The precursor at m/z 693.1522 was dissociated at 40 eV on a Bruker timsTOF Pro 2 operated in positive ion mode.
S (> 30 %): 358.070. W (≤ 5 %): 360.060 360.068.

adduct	[2M+Na]+
neutral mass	335.0803
formula	C14H16F3NO3S
